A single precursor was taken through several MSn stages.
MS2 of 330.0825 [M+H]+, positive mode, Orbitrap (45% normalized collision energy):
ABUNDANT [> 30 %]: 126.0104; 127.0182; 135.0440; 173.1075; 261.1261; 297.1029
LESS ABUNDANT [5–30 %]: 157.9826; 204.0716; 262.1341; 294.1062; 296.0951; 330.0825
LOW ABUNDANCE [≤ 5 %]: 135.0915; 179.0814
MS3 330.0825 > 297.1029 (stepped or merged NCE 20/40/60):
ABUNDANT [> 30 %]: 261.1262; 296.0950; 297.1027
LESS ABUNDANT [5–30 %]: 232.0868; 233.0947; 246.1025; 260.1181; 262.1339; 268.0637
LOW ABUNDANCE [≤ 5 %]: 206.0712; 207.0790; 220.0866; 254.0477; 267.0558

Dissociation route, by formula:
C17H17ClN3S+ -(HS)-> C17H16ClN3+
{"formula": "C17H16ClN3S", "smiles": "N#Cc1cc2c(nc1SCc1ccc(Cl)nc1)CCCCC2"}
